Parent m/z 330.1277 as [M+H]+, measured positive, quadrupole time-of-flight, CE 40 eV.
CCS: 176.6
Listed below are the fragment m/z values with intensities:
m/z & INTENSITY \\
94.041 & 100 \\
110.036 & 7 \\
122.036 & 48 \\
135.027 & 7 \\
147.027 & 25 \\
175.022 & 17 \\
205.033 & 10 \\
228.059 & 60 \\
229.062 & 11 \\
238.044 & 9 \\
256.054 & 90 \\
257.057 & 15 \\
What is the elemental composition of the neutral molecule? C17H19N3O2S. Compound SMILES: O=C(Nc1ccnn1C(C)C)c1sc2ccccc2c1COC.
